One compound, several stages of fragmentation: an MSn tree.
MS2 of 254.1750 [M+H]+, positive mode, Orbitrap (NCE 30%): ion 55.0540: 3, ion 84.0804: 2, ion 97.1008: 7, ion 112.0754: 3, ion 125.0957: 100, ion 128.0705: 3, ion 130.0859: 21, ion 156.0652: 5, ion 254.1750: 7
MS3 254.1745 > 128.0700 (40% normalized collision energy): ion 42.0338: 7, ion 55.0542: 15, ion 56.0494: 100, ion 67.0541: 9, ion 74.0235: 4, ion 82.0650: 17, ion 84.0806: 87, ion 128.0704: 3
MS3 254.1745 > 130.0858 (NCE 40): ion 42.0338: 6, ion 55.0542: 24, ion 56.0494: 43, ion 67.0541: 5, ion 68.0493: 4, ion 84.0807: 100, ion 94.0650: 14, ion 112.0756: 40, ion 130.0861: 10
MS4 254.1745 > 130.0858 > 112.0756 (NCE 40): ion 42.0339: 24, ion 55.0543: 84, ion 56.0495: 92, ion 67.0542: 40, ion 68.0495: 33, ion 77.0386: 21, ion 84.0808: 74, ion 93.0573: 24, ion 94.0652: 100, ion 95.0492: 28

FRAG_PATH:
C14H24NO3+ -(C8H14O)-> C6H10NO2+
C14H24NO3+ -(C8H12O)-> C6H12NO2+ -(H2O)-> C6H10NO+
Assigned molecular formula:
C14H23NO3
Top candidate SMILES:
C1CN(C(=O)C2C(C)(C)C2(C)C)CCC1C(=O)O
